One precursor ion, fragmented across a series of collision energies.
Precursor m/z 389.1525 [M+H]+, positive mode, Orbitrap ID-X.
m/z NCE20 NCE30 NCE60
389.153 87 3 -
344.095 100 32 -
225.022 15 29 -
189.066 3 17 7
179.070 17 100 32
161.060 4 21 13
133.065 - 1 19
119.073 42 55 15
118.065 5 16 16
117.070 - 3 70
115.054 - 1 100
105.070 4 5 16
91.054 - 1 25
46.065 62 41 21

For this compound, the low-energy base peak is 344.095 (C18H18NO4S+) and the high-energy base peak is 115.054 (C9H7+).
1. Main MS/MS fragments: 344.095 C18H18NO4S+; 225.022 C10H9O4S+; 161.060 C10H9O2+; 133.065 C9H9O+; 119.073 C8H9N+; 118.065 C8H8N+; 117.070 C9H9+; 115.054 C9H7+
2. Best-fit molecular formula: C20H24N2O4S
3. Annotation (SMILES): CN(C)C(CNS(=O)(=O)c1cc(C(=O)O)cc2c1CCC2)c1ccccc1
